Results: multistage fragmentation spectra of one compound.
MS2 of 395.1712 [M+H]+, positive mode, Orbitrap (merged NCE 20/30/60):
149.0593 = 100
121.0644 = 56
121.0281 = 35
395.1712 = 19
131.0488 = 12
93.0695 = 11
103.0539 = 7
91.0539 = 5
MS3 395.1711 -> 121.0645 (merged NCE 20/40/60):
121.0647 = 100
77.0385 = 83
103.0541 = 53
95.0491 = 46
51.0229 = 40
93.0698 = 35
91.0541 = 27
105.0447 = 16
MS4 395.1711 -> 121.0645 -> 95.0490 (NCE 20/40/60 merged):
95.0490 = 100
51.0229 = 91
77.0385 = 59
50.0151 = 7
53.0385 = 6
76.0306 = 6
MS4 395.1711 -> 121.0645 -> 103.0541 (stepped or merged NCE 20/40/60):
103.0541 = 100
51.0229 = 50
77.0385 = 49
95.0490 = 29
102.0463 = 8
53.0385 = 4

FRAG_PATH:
C21H23N4O4+ -(C13H14N4O3)-> C8H9O+ -(C2H2)-> C6H7O+
C21H23N4O4+ -(C13H14N4O3)-> C8H9O+ -(H2O)-> C8H7+
Formula	C21H22N4O4
Smiles	CCOc1ccccc1C(=O)N1CCC(n2c(=O)[nH]c3ncccc3c2=O)CC1
